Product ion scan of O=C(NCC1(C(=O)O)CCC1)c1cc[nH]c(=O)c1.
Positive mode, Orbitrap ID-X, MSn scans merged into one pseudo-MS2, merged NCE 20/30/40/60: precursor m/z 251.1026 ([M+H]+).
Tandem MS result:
122.0236 999 C6H4NO2+
251.1030 564 C12H15N2O4+
205.0974 464 C11H13N2O2+
94.0286 448 C5H4NO+
233.0925 364 C12H13N2O3+
139.0502 316 C6H7N2O2+
151.0502 265 C7H7N2O2+
95.0364 171 C5H5NO+
56.0494 165 C3H6N+
67.0177 164 C4H3O+
111.0552 128 C5H7N2O+
67.0541 103 C5H7+
70.0286 70 C3H4NO+
41.0386 51 C3H5+
96.0442 36 C5H6NO+
205.0611 35 C10H9N2O3+
44.0131 34 CH2NO+
68.0494 32 C4H6N+
127.0263 32 C5H5NO3+
223.0719 31 C10H11N2O4+
